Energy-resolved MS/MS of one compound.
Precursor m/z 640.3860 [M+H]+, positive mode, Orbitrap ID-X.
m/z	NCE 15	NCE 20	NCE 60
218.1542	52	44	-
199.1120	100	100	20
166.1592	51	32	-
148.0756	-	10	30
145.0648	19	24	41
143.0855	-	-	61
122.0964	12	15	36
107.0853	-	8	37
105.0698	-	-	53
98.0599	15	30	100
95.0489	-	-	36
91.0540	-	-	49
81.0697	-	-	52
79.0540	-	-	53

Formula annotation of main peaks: 218.1542 C14H20NO+; 166.1592 C11H20N+; 148.0756 C9H10NO+; 143.0855 C11H11+; 122.0964 C8H12N+; 107.0853 C8H11+; 105.0698 C8H9+; 98.0599 C5H8NO+. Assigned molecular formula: C37H53NO8. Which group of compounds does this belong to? Phenylpropanoids and polyketides > Macrolides and analogues > Milbemycins. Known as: Moxidectin. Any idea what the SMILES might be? C1(C)C(=NOC)CC2(CC3CC(CC=C(C)CC(C)C=CC=C4COC5C(O)C(C)=CC(C(=O)O3)C45O)O2)OC1C(C)=CC(C)C.
